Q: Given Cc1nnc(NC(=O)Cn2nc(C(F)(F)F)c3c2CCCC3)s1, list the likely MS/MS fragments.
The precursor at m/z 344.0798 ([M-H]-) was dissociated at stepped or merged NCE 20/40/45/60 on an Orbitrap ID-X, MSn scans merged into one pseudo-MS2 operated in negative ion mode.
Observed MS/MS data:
68.9956 <205> CF3-
114.0128 <301> C3H4N3S-
159.0562 <256> C9H7N2O-
169.0582 <125> C8H7F2N2-
189.0643 <146> C8H8F3N2-
229.0591 <164> C10H8F3N2O-
271.0808 <644>
344.0794 <1000> C13H13F3N5OS-
